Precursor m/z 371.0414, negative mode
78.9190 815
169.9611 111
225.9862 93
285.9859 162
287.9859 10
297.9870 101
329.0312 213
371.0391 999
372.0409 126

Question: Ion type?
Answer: [M-H]-
Question: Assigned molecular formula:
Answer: C18H17BrN2O2
Question: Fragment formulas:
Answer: 329.0312 C16H14BrN2O-, 297.9870 C15H9BrNO-, 285.9859 C14H9BrNO-, 169.9611 C6H5BrN-, 78.9190 Br-
Question: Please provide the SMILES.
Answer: CCC(=O)N1CC(=O)Nc2ccc(Br)cc2C1c1ccccc1
Question: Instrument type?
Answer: Bruker timsTOF Pro 2
Question: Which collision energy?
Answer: 20/40/60 eV combined
Question: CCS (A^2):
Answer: 179.7
